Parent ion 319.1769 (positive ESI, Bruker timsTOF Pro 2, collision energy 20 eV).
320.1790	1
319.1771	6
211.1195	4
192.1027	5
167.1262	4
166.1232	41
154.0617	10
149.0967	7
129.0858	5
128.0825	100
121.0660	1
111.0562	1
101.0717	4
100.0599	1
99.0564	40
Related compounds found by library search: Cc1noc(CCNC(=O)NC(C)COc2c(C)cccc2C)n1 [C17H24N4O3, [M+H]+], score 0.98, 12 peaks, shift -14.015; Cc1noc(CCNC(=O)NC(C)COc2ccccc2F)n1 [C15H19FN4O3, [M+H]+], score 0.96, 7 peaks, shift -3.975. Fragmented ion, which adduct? [M+H]+. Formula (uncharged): C16H22N4O3. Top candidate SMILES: Cc1ccc(OCC(C)NC(=O)NCCc2nc(C)no2)cc1.
